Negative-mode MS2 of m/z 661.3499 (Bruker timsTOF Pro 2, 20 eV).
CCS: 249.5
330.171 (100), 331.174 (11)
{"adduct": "[2M-H]-", "neutral_mass": "331.1784", "formula": "C19H25NO4", "fragments": "330.171 C19H24NO4-"}
